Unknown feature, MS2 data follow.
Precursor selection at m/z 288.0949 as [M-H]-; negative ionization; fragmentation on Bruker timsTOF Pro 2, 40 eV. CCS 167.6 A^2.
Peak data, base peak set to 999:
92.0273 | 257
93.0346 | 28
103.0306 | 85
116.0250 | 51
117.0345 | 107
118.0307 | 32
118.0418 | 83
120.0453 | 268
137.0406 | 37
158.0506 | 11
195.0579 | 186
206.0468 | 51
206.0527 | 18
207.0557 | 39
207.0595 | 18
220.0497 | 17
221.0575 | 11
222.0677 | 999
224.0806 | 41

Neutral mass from [M-H]-: 288.0949 + 1.0073 = 289.1022 Da.
Formula: C15H13F2N3O, -1.7 ppm, RDBE 10 (one of 33 candidates at 10 ppm).
Given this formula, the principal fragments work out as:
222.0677 C13H8N3O-, loss of C2H4F2
206.0468 C13H6N2O-, loss of C2H6F2N
195.0579 C12H7N2O-, loss of C3H5F2N
120.0453 C7H6NO-, loss of C8H6F2N2
117.0345 C8H5O-, loss of C7H7F2N3
116.0250 C6H2N3-, loss of C9H10F2O
103.0306 C6H3N2-, loss of C9H9F2NO
Candidate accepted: c1ccc(CNc2cc(C#N)ccn2)cc1OCC(F)F, C15H13F2N3O.
